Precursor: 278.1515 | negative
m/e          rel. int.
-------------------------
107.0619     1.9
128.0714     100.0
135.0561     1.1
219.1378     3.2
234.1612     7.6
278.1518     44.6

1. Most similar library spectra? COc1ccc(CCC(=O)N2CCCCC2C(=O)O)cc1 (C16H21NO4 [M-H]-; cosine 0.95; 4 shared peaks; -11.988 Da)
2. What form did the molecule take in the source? [M-H]-
3. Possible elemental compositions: C14H21N3O3 (+1.7 ppm), C12H26NO4P (-4.2 ppm), C9H22ClN7O (+4.8 ppm), C12H18FN7 (-7.1 ppm); 10 CHNOPSFCl formulas within 10 ppm
4. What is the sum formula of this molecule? C14H21N3O3
5. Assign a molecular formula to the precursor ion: C14H20N3O3-
6. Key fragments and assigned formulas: 234.1612 C13H20N3O-; 128.0714 C6H10NO2-
7. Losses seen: CO2 (carbon dioxide) to 234.1612
8. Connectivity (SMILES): Cc1nn(C)c(C)c1CC(=O)N1CCC(C(=O)O)CC1
9. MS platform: Bruker timsTOF Pro 2
10. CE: stepped 20/40/60 eV
11. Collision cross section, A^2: 171.0
